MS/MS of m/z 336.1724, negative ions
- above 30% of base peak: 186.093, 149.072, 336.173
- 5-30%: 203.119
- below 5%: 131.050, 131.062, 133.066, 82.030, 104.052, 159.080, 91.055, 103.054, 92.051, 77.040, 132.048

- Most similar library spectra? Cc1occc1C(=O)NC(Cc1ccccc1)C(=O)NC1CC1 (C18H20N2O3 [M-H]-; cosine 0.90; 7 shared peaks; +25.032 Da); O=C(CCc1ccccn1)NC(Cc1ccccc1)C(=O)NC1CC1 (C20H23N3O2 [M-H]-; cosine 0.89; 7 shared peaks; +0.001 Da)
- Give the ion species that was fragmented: [M-H]-
- What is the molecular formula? C20H23N3O2
- Peak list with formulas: 203.119 C12H15N2O-, 186.093 C12H12NO-, 149.072 C8H9N2O-, 133.066 C9H9O-, 131.062 C8H7N2-, 131.050 C9H7O-, 82.030 C4H4NO-
- Molecular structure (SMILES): O=C(CCc1ccncc1)NC(Cc1ccccc1)C(=O)NC1CC1
- Which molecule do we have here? N-cyclopropyl-3-phenyl-2-[3-(pyridin-4-yl)propanamido]propanamide
- Instrument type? Bruker timsTOF Pro 2
- Energy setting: 20/40/60 eV combined
- CCS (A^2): 185.6
